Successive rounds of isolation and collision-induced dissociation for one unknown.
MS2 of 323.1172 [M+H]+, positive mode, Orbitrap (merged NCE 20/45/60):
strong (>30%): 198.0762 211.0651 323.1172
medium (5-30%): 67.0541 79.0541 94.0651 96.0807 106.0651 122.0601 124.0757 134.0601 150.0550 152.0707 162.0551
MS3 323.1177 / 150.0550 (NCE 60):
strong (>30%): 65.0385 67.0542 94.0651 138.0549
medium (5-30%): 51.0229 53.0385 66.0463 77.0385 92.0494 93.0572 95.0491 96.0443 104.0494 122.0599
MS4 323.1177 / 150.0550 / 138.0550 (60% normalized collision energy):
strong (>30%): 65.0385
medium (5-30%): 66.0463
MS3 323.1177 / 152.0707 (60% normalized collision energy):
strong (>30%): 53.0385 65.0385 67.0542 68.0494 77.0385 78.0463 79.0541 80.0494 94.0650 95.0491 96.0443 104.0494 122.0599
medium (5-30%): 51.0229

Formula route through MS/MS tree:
C14H19N4O3S+, minus C6H11N3OS gives C8H8NO2+, minus C gives C7H8NO2+
C14H19N4O3S+, minus C6H9N3OS gives C8H10NO2+
Formula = C14H18N4O3S
Smiles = CCCc1nnc(NC(=O)c2coc(C3CCOCC3)n2)s1
